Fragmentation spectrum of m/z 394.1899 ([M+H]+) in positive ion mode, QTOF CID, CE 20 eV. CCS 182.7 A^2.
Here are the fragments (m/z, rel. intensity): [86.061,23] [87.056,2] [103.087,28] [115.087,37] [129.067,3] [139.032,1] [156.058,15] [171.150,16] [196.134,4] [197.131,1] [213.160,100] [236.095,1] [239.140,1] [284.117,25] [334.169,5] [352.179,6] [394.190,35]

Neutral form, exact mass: 393.1819
Q: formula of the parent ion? C20H29ClN3O3+
Main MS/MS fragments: 352.179 C18H27ClN3O2+; 334.169 C18H25ClN3O+; 284.117 C13H19ClN3O2+; 213.160 C11H21N2O2+; 171.150 C9H19N2O+; 156.058 C8H11ClN+; 115.087 C5H11N2O+; 86.061 C4H8NO+
Peak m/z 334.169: C18H25ClN3O+
Neutral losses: C2H2O (ketene) to 352.179
Determine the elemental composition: C20H28ClN3O3
Ring/double-bond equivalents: 8
Which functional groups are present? amide, urea, benzene ring, aryl chloride
Q: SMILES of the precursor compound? CC(=O)N1CCN(C(=O)NCCc2cccc(Cl)c2)CCC12CCOCC2
So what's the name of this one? 7-acetyl-N-[2-(3-chlorophenyl)ethyl]-3-oxa-7,10-diazaspiro[5.6]dodecane-10-carboxamide
